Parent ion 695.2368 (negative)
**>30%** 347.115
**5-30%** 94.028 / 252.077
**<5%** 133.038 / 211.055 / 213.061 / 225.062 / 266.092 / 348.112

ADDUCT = [2M-H]-
FORMULA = C19H16N4O3
GROUPS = amide, benzene ring, pyridine
SMILES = O=C(NCc1ccccn1)c1cccc(NC(=O)c2ccc(O)nc2)c1
NAME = 6-hydroxy-N-(3-{[(pyridin-2-yl)methyl]carbamoyl}phenyl)pyridine-3-carboxamide
INSTRUMENT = Bruker timsTOF Pro 2
COLLISION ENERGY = 60 eV
CCS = 273.0
